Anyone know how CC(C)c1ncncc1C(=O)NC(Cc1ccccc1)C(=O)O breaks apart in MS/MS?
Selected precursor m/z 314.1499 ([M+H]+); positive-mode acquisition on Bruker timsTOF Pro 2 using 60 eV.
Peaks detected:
>30%: 67.055	77.039 [C6H5+]	94.066	107.061 [C6H7N2+]	121.077 [C7H9N2+] | 5-30%: 65.039	79.042	79.055 [C6H7+]	80.050	81.057	91.054 [C7H7+]	93.058	103.055 [C8H7+]	104.051 [C7H6N+]	106.053 [C6H6N2+]	119.061 [C7H7N2+]	120.081 [C8H10N+]	122.061	131.061 [C8H7N2+]	149.071 [C8H9N2O+]
CCS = 176.3
